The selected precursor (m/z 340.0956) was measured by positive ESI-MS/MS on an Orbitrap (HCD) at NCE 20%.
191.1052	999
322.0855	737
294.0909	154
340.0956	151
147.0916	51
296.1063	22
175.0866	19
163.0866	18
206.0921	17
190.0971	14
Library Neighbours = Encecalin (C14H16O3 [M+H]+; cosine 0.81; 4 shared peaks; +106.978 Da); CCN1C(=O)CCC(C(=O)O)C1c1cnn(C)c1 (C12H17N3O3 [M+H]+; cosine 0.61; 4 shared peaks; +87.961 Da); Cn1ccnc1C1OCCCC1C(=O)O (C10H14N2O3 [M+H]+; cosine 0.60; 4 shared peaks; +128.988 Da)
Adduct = [M+H]+
Candidate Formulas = C10H21F3NO4PS (+0.7 ppm), C14H17N3O5S (-1.7 ppm), C14H14FN3O6 (+4.9 ppm); 43 CHNOPSFCl formulas within 5 ppm
Formula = C14H17N3O5S
Fragments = 322.0855 C14H16N3O4S+; 294.0909 C13H16N3O3S+; 191.1052 C10H13N3O+
Smiles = Cn1cc(C(=O)O)c(C2CCCN(S(=O)(=O)c3ccoc3)C2)n1
